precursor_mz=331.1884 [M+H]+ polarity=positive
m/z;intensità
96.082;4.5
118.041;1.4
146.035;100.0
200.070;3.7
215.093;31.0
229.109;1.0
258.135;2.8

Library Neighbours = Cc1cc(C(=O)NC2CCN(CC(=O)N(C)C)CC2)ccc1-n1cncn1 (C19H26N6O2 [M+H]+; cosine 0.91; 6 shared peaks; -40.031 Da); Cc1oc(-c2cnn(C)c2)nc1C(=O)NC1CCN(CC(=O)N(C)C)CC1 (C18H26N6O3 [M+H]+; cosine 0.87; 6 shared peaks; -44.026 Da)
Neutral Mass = 330.1804
Candidate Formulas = C16H22N6O2 (+2.1 ppm), C11H23ClN10 (+4.7 ppm), C12H28ClFN4O3 (-6.9 ppm), C10H27ClN6O4 (+8.8 ppm); 37 CHNOPSFCl formulas within 10 ppm
Formula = C16H22N6O2
Fragments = 215.093 C11H11N4O+, 146.035 C7H4N3O+, 96.082 C6H10N+
Smiles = CN(C)C(=O)CN1CCC(NC(=O)c2cnn3ccncc23)CC1
Instrument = Bruker timsTOF Pro 2
Collision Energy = 40 eV
Ccs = 184.4
